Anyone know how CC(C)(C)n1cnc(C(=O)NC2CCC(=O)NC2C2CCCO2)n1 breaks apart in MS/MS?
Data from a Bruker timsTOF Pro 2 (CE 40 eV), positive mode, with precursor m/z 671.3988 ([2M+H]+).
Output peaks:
high, >30%: 280.1409 [C12H18N5O3+],336.2034 [C16H26N5O3+]
mid, 5-30%: 262.1307 [C12H16N5O2+],318.1926 [C16H24N5O2+]
CCS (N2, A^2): 245.3
